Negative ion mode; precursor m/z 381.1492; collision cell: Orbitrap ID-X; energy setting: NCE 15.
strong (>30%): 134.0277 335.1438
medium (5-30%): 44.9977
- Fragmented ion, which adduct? [M+HCOO]-
- Identify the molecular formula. C17H24N2O3S
- Any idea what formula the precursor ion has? C18H25N2O5S-
- Exercise: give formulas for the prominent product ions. 335.1438 C17H23N2O3S-, 134.0277 C4H8NO2S-
- Which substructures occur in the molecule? sulfone, urea, benzene ring
- Identify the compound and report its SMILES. O=C(NC(c1ccccc1)C1CCCC1)N1CCS(=O)(=O)CC1
